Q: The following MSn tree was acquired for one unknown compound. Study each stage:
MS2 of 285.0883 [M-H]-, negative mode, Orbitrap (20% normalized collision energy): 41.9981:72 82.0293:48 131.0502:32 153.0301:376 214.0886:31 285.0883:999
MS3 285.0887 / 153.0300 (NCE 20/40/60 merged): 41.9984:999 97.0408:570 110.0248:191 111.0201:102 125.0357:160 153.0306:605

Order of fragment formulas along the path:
C15H13N2O4-, minus C9H8O gives C6H5N2O3-
{"formula": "C15H14N2O4", "smiles": "Cc1ccc2oc(C(=O)NC3CCC(=O)NC3=O)cc2c1"}
